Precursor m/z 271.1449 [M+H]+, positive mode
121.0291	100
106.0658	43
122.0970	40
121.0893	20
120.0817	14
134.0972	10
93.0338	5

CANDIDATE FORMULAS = C7H20FN6O2P (+2.5 ppm), C16H18N2O2 (+2.9 ppm), C8H22N4O4S (+5.4 ppm), C8H23ClN6S (-6.4 ppm), C13H22N2O2S (-9.5 ppm); 19 CHNOPSFCl formulas within 10 ppm
FORMULA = C16H18N2O2
FRAGMENTS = 122.0970 C8H12N+; 121.0893 C8H11N+; 121.0291 C7H5O2+; 120.0817 C8H10N+; 106.0658 C7H8N+
SMILES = CC(C)(CNC(=O)c1ccccc1O)c1ccncc1
INSTRUMENT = Bruker timsTOF Pro 2
COLLISION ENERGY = 40 eV
CCS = 163.4
